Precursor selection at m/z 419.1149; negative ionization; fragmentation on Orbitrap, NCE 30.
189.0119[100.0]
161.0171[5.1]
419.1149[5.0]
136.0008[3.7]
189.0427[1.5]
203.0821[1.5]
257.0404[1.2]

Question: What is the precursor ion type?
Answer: [M-H]-
Question: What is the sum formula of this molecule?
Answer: C20H19F3N4OS
Question: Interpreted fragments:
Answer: 189.0119 C9H5N2OS-; 161.0171 C8H5N2S-
Question: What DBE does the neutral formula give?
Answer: 12
Question: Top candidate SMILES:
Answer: O=C(CSc1nc2ccccc2[nH]1)N1CCN(c2cccc(C(F)(F)F)c2)CC1
